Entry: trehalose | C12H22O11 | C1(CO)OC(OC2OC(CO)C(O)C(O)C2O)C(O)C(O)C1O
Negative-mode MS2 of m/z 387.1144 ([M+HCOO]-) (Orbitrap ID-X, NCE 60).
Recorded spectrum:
strong (>30%): 44.9978 59.0134 71.0135
medium (5-30%): 85.0292 89.0240 101.0241 113.0241 119.0346
